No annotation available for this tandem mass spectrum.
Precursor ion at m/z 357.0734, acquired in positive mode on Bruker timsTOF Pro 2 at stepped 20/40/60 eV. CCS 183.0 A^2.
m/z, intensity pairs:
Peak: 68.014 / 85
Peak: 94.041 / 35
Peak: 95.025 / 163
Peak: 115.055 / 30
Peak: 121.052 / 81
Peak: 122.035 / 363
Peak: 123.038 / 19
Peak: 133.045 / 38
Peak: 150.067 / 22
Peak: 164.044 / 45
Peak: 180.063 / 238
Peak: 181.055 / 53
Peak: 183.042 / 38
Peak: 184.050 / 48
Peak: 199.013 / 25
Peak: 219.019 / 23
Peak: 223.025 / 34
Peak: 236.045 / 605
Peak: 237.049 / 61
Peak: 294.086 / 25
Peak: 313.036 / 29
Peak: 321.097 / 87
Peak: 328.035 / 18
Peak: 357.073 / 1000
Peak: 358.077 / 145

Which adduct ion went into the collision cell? [M+H]+
What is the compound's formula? C15H12ClF3N4O
Structure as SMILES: C(F)(F)(F)c1ccc(Cl)c(C2(NC(=O)c3cncnc3N)CC2)c1
